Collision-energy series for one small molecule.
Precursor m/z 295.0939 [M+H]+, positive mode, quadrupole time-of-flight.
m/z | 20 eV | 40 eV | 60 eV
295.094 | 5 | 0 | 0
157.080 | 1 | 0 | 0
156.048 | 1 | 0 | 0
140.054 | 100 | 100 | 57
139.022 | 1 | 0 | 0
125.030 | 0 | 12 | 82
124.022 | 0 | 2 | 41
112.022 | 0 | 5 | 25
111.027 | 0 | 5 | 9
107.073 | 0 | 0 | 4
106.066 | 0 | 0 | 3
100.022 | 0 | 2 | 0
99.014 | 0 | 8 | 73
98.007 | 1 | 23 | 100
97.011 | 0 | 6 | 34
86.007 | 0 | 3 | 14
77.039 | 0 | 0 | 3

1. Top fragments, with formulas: 140.054 C7H10NS+, 125.030 C6H7NS+, 124.022 C6H6NS+, 112.022 C5H6NS+, 97.011 C5H5S+, 86.007 C3H4NS+
2. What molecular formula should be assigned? C14H18N2OS2
3. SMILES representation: CCC(C)(NC(=O)CCc1ccsc1)c1nccs1
